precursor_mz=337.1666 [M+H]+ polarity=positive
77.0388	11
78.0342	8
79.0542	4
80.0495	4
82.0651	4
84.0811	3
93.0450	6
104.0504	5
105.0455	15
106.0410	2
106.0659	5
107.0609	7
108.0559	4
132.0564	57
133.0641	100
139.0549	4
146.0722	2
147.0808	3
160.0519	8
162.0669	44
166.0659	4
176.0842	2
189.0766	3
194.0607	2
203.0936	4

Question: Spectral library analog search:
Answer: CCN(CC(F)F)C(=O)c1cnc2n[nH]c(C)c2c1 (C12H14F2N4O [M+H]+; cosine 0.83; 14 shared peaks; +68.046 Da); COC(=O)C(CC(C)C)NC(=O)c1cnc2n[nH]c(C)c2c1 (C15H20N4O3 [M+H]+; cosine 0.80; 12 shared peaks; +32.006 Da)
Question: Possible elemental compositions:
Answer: C13H25ClF4N2O (+0.5 ppm), C19H20N4O2 (+2.1 ppm), C19H28OS2 (+3.5 ppm), C11H25ClN8S (-5.4 ppm), C12H25N4O5P (+9.1 ppm); 44 CHNOPSFCl formulas within 10 ppm
Question: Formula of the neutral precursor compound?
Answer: C19H20N4O2
Question: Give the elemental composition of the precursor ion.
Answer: C19H21N4O2+
Question: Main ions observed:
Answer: 162.0669 C8H8N3O+, 133.0641 C9H9O+, 132.0564 C7H6N3+
Question: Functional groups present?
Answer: amide; benzene ring; pyridine; piperidine; pyrazole
Question: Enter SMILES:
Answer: Cc1[nH]nc2ncc(C(=O)N3CCC(Oc4ccccc4)CC3)cc12
Question: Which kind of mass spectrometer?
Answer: Bruker timsTOF Pro 2
Question: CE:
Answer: 60 eV
Question: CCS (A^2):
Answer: 190.8
